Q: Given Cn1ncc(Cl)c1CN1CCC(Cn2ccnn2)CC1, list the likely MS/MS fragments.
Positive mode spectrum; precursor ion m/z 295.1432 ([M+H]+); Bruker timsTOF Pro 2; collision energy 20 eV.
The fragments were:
m/z (Th)  Int.  annotation
295.1410  71  C13H20ClN6+
226.1106  68  C11H17ClN3+
129.0238  74
129.0202  100
98.0973  73  C6H12N+
94.0659  83  C6H8N+
Collision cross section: 158.5
